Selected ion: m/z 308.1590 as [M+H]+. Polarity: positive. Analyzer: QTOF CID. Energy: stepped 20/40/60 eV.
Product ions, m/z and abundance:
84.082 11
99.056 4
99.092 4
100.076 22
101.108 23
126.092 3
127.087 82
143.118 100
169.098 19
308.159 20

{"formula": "C13H20F3N3O2", "precursor_ion": "C13H21F3N3O2+", "fragments": "169.098 C8H13N2O2+, 143.118 C7H15N2O+, 127.087 C6H11N2O+, 101.108 C5H13N2+, 100.076 C5H10NO+, 99.092 C5H11N2+, 99.056 C4H7N2O+, 84.082 C5H10N+", "groups": "amide, urea, trifluoromethyl", "smiles": "CC(=O)N1CCCN(C(=O)NCC2(C(F)(F)F)CC2)CC1"}
